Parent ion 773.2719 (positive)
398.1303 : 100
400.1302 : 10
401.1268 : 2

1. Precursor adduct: [2M+Na]+
2. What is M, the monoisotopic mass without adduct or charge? 375.1405
3. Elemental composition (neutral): C22H21N3OS
4. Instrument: Bruker timsTOF Pro 2
5. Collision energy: 20 eV
6. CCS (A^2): 255.3
